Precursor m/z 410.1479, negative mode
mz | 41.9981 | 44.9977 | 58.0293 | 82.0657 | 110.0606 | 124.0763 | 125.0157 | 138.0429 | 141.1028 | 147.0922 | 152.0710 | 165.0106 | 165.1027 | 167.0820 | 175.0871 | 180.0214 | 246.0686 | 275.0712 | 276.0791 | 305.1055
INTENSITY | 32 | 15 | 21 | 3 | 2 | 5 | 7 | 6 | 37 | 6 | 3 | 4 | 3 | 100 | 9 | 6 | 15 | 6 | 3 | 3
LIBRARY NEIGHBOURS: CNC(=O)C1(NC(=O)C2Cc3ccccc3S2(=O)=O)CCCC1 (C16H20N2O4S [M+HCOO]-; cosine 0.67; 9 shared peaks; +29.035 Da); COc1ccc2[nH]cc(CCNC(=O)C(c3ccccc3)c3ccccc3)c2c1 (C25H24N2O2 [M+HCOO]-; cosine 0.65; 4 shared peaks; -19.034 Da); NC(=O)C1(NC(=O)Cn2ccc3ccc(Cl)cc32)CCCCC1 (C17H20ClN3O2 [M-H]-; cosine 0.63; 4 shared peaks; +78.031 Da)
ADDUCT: [M+HCOO]-
CANDIDATE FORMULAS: C18H24ClN3O3 (-2.5 ppm), C15H27NO7S (-3.1 ppm), C14H20ClN9O (+4.8 ppm); 38 CHNOPSFCl formulas within 5 ppm
FORMULA: C18H24ClN3O3
PRECURSOR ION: C19H25ClN3O5-
FRAGMENTS: 246.0686 C14H13ClNO-; 175.0871 C10H11N2O-; 167.0820 C8H11N2O2-; 147.0922 C9H11N2-; 141.1028 C7H13N2O-; 125.0157 C7H6Cl-; 58.0293 C2H4NO-; 41.9981 CNO-
SMILES: O=C(NC)C1(NC(=O)CC(NC(C)=O)c2ccc(Cl)cc2)CCCC1
NAME: 1-[3-(4-chlorophenyl)-3-acetamidopropanamido]-N-methylcyclopentane-1-carboxamide
INSTRUMENT: Orbitrap ID-X
COLLISION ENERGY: NCE 60
